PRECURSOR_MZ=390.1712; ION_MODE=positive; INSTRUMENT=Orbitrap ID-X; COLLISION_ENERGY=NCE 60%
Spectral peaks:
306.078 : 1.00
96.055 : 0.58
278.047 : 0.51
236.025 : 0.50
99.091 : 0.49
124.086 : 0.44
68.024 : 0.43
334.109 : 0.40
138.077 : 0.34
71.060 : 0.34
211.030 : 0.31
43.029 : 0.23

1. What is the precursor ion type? [M+H]+
2. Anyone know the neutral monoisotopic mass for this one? 389.1650
3. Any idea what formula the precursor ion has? C14H22F6N5O+
4. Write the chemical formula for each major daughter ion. 334.109 C10H14F6N5O+, 306.078 C8H10F6N5O+
5. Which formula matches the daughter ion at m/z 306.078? C8H10F6N5O+
6. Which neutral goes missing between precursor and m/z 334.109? C4H8
7. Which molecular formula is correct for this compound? C14H21F6N5O
8. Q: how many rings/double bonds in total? 4
9. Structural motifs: aniline nitrogen; trifluoromethyl
10. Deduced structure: CCC(C)Nc1nc(OC(C(F)(F)F)C(F)(F)F)nc(N(CC)CC)n1
